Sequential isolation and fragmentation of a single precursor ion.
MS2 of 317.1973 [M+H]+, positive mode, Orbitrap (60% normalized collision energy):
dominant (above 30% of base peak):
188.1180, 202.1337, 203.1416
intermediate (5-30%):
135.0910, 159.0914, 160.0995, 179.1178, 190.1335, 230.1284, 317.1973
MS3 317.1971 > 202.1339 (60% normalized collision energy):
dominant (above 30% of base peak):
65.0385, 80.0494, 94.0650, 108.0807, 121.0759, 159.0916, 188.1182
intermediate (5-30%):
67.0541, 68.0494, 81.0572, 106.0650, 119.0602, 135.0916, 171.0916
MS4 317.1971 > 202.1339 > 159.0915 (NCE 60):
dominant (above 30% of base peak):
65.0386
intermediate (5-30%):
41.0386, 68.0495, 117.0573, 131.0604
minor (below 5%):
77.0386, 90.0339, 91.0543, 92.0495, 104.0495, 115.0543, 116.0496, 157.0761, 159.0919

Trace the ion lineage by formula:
C17H25N4O2+ -(C5H9NO2)-> C12H16N3+ -(C2H5N)-> C10H11N2+
{"formula": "C17H24N4O2", "smiles": "CN(CC(=O)N1CCOCC1)c1nc(C2CC2)nc2c1CCC2"}
